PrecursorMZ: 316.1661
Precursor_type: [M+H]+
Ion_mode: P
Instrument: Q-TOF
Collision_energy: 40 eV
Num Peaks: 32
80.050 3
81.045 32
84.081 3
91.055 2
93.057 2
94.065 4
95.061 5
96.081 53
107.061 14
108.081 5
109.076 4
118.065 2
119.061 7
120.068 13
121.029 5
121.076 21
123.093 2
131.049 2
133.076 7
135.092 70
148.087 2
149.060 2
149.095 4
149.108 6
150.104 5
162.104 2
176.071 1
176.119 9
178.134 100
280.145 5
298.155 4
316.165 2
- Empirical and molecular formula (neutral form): C17H21N3O3
- Candidate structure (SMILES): O=C(O)c1ccccc1OCCN1CCCC(c2ccn[nH]2)C1
